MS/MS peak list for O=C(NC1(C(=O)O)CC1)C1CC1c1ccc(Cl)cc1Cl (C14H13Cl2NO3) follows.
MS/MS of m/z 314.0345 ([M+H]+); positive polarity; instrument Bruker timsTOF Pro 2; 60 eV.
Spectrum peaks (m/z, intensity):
intense [> 30 %]: m/z 115.0548 [C9H7+] / 178.0186
moderate [5–30 %]: m/z 114.0471 [C9H6+] / 143.0499 [C10H7O+] / 149.0159 [C9H6Cl+] / 150.0233 [C9H7Cl+] / 158.9773 [C7H5Cl2+]
faint [≤ 5 %]: m/z 160.0080 [C10H5Cl+]
Collision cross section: 170.5
